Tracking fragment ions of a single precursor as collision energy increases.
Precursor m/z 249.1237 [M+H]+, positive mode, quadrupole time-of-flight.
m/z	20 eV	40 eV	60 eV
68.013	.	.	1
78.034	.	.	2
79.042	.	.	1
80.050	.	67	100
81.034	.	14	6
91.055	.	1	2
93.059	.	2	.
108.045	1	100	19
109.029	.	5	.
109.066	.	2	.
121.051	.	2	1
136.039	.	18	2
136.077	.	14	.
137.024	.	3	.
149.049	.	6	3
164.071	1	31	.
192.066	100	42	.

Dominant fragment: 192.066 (C10H10NO3+) at low energy, 80.050 (C5H6N+) at high energy.
{"fragments": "192.066 C10H10NO3+; 164.071 C9H10NO2+; 136.077 C8H10NO+; 136.039 C7H6NO2+; 108.045 C6H6NO+; 80.050 C5H6N+", "formula": "C13H16N2O3", "smiles": "CCC(=O)Nc1ccc(O)c(C(=O)NC2CC2)c1", "name": "N-cyclopropyl-2-hydroxy-5-propanamidobenzamide"}
